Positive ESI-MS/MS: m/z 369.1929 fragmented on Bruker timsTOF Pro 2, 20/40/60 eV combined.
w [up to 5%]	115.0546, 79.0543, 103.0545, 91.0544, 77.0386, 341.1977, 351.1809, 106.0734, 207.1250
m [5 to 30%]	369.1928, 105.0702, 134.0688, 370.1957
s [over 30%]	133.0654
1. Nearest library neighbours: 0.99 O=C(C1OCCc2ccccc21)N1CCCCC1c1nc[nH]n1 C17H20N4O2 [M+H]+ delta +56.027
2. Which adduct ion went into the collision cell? [M+H]+
3. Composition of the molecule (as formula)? C20H24N4O3
4. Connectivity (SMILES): COC1CC(c2nc(C3CC3)n[nH]2)N(C(=O)C2OCCc3ccccc32)C1
